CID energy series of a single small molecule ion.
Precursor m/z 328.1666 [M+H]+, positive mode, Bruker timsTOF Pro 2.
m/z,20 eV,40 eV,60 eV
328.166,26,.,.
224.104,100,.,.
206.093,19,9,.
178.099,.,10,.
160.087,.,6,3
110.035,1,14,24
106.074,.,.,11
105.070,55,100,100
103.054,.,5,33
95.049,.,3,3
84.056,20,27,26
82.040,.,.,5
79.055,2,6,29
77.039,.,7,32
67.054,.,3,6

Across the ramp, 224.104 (C10H14N3O3+) is the base peak at the low end and 105.070 (C8H9+) at the high end.
fragments	224.104 C10H14N3O3+; 206.093 C10H12N3O2+; 110.035 C4H4N3O+; 105.070 C8H9+; 103.054 C8H7+; 84.056 C3H6N3+; 79.055 C6H7+; 77.039 C6H5+
formula	C18H21N3O3
smiles	CC(c1ccccc1)n1ccc(NC(=O)C2(C(=O)O)CCCC2)n1
